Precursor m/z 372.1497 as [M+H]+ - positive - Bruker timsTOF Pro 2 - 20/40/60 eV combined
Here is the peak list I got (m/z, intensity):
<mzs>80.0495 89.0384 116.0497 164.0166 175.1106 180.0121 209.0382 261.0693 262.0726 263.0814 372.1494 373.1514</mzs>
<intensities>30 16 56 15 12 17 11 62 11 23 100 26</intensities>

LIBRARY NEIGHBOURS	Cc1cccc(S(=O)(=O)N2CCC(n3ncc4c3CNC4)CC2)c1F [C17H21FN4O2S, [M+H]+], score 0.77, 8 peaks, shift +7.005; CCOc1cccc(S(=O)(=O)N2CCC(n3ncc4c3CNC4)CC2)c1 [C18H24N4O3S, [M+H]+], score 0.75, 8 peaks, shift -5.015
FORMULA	C18H21N5O2S
GROUPS	secondary amine, nitrile, sulfonamide, benzene ring, piperidine, pyrazole
SMILES	Cc1cccc(S(=O)(=O)N2CCC(n3ncc4c3CNC4)CC2)c1C#N
NAME	2-methyl-6-[(4-{1H,4H,5H,6H-pyrrolo[3,4-c]pyrazol-1-yl}piperidin-1-yl)sulfonyl]benzonitrile
